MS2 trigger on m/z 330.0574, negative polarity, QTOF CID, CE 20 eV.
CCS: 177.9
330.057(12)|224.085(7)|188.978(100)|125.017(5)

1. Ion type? [M-H]-
2. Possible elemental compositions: C14H18ClNO4S (+0.5 ppm), C14H16Cl2FN3O (-2.3 ppm), C14H11FN5O2P (+3.7 ppm), C10H17ClF2N3O3P (-5.2 ppm); 80 CHNOPSFCl formulas within 10 ppm
3. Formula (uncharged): C14H18ClNO4S
4. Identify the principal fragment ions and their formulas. 188.978 C7H6ClO2S-
5. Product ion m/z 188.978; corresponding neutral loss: C7H11NO2
6. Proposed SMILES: CC(NC(=O)CS(=O)(=O)c1ccc(Cl)cc1)C1CCCO1
